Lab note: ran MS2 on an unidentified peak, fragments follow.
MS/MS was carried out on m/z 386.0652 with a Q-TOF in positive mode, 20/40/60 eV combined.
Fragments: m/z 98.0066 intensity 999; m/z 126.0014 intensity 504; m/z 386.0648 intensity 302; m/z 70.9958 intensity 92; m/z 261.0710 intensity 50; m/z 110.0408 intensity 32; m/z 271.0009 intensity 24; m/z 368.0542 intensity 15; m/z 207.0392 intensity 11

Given [M+H]+, one obtains M = 386.0652 - 1.0073 = 385.0579 Da.
Elemental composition C15H16FN3O4S2 (+3.4 ppm, RDBE 9), picked from 172 formulas within 10 ppm.
Fragment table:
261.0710 C10H14FN2O3S+, loss of C5H3NOS
126.0014 C5H4NOS+, loss of C10H13FN2O3S
110.0408 C6H5FN+, loss of C9H12N2O4S2
Pretty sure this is O=C(Cc1cscn1)Nc1cc(S(=O)(=O)N2CCOCC2)ccc1F - formula checks out as C15H16FN3O4S2.
